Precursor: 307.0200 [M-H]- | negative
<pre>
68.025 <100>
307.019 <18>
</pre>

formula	C12H13BrN4O
name	N-(4-bromophenyl)-2-methyl-3-(1H-1,2,4-triazol-1-yl)propanamide
smiles	CC(Cn1cncn1)C(=O)Nc1ccc(Br)cc1
instrument	Orbitrap ID-X
collision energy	20% (normalized)
